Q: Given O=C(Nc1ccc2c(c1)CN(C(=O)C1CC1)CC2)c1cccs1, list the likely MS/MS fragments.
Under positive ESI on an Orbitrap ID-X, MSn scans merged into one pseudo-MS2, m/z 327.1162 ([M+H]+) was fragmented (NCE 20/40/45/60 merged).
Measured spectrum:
41.038:34[C3H5+] 69.033:334[C4H5O+] 82.995:102[C4H3S+] 110.990:829[C5H3OS+] 121.065:53 146.060:46[C9H8NO+] 173.071:59[C10H9N2O+] 230.063:191[C13H12NOS+] 257.074:125[C14H13N2OS+] 259.090:229[C14H15N2OS+] 285.069:89[C15H13N2O2S+] 327.116:999[C18H19N2O2S+]
